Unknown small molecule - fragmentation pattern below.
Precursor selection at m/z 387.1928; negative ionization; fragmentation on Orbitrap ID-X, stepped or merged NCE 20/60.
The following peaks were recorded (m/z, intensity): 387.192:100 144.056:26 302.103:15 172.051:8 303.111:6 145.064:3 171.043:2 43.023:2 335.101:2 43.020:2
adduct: [M-H]-
formula: C22H24N6O
smiles: CC1CCCN1Cc1nc2ccc(NC(=O)c3ccc4c(cnn4C)c3)cc2[nH]1
